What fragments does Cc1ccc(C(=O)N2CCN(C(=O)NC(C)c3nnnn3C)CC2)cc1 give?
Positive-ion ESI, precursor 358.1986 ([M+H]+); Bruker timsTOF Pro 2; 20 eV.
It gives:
x=91.054 | relInt=4 / x=113.046 | relInt=3 / x=113.071 | relInt=6 / x=119.050 | relInt=100 / x=154.073 | relInt=33 / x=205.134 | relInt=92 / x=231.114 | relInt=20 / x=274.155 | relInt=14 / x=358.199 | relInt=29
